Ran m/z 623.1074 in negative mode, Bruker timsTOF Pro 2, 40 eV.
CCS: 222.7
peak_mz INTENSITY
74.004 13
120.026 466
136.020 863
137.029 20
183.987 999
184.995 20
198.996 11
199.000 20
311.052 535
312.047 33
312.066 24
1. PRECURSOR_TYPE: [2M-H]-
2. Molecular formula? C13H13FN2O4S
3. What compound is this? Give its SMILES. CC1(C(=O)O)CCCN1S(=O)(=O)c1cccc(F)c1C#N
